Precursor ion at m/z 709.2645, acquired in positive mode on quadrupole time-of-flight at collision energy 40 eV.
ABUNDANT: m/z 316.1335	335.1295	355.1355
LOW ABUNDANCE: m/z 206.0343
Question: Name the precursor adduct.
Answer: [2M+H]+
Question: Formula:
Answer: C16H17F3N4O2
Question: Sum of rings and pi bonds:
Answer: 9
